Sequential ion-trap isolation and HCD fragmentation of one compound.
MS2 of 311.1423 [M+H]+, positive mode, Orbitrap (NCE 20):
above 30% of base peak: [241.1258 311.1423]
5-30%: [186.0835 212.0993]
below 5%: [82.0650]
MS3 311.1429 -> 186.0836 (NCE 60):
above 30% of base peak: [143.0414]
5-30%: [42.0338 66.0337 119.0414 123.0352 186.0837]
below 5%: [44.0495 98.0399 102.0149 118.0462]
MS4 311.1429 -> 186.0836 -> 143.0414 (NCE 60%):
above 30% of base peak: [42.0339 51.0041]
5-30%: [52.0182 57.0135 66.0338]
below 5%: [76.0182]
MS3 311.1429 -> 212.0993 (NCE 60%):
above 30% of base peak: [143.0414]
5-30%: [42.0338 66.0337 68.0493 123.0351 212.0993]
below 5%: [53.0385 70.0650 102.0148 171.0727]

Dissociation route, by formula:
C13H17F2N6O+ -(C5H7N3O)-> C8H10F2N3+ -(C2H5N)-> C6H5F2N2+
C13H17F2N6O+ -(C3H5N3O)-> C10H12F2N3+
1. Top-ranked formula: C13H16F2N6O
2. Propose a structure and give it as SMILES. Cc1nc(C(F)F)cc(N2CCN(Cc3ncon3)CC2)n1
3. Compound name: 4-(difluoromethyl)-2-methyl-6-{4-[(1,2,4-oxadiazol-3-yl)methyl]piperazin-1-yl}pyrimidine
